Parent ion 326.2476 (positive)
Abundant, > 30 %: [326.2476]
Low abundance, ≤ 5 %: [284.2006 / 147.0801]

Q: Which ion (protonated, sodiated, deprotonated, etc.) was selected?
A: [M+H]+
Q: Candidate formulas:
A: C12H29F2N7O (+0.5 ppm), C22H31NO (-0.7 ppm), C14H33ClFN5 (-1.6 ppm), C15H28FN7 (+4.0 ppm); 6 CHNOPSFCl formulas within 5 ppm
Q: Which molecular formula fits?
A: C22H31NO
Q: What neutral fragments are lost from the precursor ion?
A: C3H6 (propene) to 284.2006
Q: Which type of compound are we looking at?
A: Benzene and substituted derivatives / Diphenylmethanes
Q: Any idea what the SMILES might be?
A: Cc1ccc(O)c(C(CCN(C(C)C)C(C)C)c2ccccc2)c1
Q: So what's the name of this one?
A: tolterodine
Q: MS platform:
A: Orbitrap ID-X
Q: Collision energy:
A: NCE 20
